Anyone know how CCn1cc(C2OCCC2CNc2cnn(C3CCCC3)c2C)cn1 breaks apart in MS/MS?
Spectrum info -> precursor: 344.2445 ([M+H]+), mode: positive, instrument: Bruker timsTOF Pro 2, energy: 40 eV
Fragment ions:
(110.0716,100), (167.1184,77), (178.1345,26), (149.1078,13), (179.1188,12), (93.0448,8), (177.1023,7), (162.1028,7), (180.1156,6), (121.0771,6), (109.0763,5), (137.1076,5), (161.1074,5), (94.0652,5), (83.0608,5), (135.0921,5), (97.0757,4), (165.1031,3), (151.1237,3), (276.1830,3)
Collision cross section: 187.9
